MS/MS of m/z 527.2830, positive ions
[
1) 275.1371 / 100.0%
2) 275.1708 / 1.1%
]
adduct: [2M+Na]+
formula: C13H20N2O3
fragments: 275.1371 C13H20N2NaO3+
instrument: Bruker timsTOF Pro 2
collision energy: 40 eV
ccs: 230.2
